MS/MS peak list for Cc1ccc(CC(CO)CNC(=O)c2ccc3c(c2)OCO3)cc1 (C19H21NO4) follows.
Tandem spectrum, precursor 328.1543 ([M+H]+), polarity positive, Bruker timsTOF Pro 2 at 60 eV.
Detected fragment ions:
peak 65.039 17
peak 105.070 8
peak 115.055 2
peak 121.029 100
peak 129.071 3
peak 130.078 3
peak 149.024 84
